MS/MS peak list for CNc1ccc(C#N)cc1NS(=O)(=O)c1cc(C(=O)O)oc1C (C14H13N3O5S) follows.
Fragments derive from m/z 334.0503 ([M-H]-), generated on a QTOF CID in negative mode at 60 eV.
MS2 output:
idx	Mass	Abund
1	81.0352	457
2	131.0490	1000
3	140.0250	169
4	142.0412	415
5	146.0726	296
6	154.0539	492
7	155.0624	218
8	168.0573	238
